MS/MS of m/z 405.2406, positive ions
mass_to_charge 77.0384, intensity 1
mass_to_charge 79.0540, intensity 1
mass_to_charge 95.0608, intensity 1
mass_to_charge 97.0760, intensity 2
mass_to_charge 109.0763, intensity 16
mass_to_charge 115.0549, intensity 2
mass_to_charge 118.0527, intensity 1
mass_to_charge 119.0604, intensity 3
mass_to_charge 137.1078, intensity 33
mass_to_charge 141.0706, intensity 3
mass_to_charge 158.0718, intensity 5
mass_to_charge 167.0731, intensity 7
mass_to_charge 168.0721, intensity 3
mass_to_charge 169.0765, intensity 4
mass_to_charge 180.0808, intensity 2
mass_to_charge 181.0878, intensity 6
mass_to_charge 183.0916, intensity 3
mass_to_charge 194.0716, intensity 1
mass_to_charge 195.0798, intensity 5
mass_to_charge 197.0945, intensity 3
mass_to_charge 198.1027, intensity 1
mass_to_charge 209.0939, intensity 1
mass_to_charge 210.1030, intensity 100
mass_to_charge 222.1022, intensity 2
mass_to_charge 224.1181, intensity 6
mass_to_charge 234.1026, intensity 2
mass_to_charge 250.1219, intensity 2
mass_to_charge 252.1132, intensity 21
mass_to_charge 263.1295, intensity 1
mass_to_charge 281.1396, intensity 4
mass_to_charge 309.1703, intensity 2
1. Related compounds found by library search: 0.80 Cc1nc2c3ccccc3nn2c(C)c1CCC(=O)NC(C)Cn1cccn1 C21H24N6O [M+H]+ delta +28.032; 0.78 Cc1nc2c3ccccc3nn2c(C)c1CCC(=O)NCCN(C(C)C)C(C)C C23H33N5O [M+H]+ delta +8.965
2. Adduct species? [M+H]+
3. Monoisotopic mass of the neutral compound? 404.2325
4. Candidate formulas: C23H28N6O (+2.1 ppm), C27H32O3 (-4.5 ppm), C18H36F3O4P (+7.4 ppm); 64 CHNOPSFCl formulas within 10 ppm
5. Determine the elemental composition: C23H28N6O
6. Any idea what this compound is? N-[3-(3,5-dimethyl-1H-pyrazol-1-yl)propyl]-3-{2,4-dimethylpyrimido[1,2-b]indazol-3-yl}propanamide
7. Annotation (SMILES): Cc1cc(C)n(CCCNC(=O)CCc2c(C)nc3c4ccccc4nn3c2C)n1
8. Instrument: Bruker timsTOF Pro 2
9. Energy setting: 60 eV
10. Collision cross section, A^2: 186.3
